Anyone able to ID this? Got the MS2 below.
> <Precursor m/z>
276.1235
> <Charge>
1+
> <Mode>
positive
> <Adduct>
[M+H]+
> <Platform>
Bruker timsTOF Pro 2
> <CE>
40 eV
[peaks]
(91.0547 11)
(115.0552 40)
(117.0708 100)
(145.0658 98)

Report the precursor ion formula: C15H18NO4+. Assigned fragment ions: 145.0658 C10H9O+; 117.0708 C9H9+; 115.0552 C9H7+. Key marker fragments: 91.0547 = benzyl/tropylium. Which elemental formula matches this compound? C15H17NO4. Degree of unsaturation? 8. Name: 4-(2,3-dihydro-1H-indene-4-carbonyl)morpholine-2-carboxylic acid. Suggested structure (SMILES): O=C(O)C1CN(C(=O)c2cccc3c2CCC3)CCO1.
